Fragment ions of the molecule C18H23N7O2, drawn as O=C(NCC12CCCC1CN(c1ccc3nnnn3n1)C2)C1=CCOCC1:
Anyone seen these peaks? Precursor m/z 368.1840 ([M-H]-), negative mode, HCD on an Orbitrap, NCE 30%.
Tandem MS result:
dominant (over 30%): m/z 91.0297 131.0372 161.0479 188.0588 368.1847
intermediate (5 to 30%): m/z 41.9981 66.0345 78.0218 83.0497 92.0249 98.0608 126.0557 146.0970 158.0482 173.1082 255.1507 257.1654 282.1617 285.1619 338.1748
